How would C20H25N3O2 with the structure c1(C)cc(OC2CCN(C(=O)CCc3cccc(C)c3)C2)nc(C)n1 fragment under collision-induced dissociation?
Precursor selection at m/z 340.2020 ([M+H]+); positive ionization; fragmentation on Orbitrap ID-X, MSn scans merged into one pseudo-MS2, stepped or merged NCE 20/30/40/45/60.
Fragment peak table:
42.034 41
69.045 5
70.065 42
81.045 2
84.044 45
95.060 2
105.070 4
119.085 2
125.071 100
135.066 4
137.082 3
165.113 26
176.093 16
191.129 5
216.138 6
340.200 17
